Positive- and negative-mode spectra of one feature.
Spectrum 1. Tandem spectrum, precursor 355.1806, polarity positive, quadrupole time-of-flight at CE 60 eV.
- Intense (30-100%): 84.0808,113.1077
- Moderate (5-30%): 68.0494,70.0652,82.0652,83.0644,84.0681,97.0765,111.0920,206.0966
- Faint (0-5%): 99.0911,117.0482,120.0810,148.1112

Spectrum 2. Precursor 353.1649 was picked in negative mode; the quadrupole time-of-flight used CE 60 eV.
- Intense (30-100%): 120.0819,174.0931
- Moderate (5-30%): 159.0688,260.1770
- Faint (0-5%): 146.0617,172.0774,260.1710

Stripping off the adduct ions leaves 354.1733 from 355.1806 as [M+H]+; 354.1722 from 353.1649 as [M-H]-.
- Molecular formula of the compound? C16H26N4O3S
- Fragment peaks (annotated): from the [M+H]+ precursor, 113.1077 C6H13N2+; 111.0920 C6H11N2+; 84.0808 C5H10N+; 82.0652 C5H8N+; 70.0652 C4H8N+
- Which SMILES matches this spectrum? C1CN(S(=O)(=O)NC)CCN1C(C)C(=O)Nc1ccc(CC)cc1
